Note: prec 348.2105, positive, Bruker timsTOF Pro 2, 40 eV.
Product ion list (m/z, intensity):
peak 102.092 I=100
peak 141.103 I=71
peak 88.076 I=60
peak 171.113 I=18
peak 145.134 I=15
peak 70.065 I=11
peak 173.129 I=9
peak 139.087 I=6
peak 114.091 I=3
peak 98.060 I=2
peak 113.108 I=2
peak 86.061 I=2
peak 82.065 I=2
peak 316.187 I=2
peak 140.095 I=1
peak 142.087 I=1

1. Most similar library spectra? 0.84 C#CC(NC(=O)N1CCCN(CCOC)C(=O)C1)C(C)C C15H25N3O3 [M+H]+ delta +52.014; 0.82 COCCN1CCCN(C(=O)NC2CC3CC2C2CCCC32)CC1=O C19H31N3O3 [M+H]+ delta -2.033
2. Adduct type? [M+H]+
3. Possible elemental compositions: C16H27F2N3O3 (+3.4 ppm), C21H30ClNO (+4.7 ppm), C11H28ClF2N7O (+5.8 ppm), C15H29N3O6 (-6.9 ppm); 29 CHNOPSFCl formulas within 10 ppm
4. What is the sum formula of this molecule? C16H27F2N3O3
5. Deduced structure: O=C1CN(C(=O)NCC2CCC(F)(F)CC2)CCCN1CCOC
